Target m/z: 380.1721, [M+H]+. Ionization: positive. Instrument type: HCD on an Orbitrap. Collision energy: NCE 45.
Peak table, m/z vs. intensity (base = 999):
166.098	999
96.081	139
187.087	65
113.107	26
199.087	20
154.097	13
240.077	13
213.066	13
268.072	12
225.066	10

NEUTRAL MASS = 379.1644
PRECURSOR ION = C20H22N5O3+
FRAGMENTS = 187.087 C11H11N2O+; 166.098 C8H12N3O+
FORMULA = C20H21N5O3
RDBE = 13
GROUPS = amide, benzene ring, pyridine
SMILES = C1CCCc2nn(CC(=O)Nc3cnccc3Oc3ccccc3)c(=O)n2C1
